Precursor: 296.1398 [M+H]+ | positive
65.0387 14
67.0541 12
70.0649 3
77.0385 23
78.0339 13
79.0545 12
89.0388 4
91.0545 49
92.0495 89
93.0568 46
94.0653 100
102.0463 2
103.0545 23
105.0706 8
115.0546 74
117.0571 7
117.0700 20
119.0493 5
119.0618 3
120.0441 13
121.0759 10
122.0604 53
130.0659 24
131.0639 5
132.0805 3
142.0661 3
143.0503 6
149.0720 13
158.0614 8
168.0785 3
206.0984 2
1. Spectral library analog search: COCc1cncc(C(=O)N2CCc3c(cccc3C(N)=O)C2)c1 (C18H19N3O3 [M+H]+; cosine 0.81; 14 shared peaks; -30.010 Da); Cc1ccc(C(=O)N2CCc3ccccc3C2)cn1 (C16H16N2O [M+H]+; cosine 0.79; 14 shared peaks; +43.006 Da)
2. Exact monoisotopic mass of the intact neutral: 295.1321
3. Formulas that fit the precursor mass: C17H17N3O2 (+1.5 ppm), C12H18ClN7 (+4.4 ppm), C16H22ClNO2 (-4.7 ppm); 24 CHNOPSFCl formulas within 10 ppm
4. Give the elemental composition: C17H17N3O2
5. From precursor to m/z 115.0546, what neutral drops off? C8H11N3O2
6. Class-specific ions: 91.0545 = benzyl/tropylium, 77.0385 = phenyl
7. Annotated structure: Cc1ccc(C(=O)N2CCc3c(cccc3C(N)=O)C2)cn1
8. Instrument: Bruker timsTOF Pro 2
9. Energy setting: 60 eV
10. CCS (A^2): 167.0
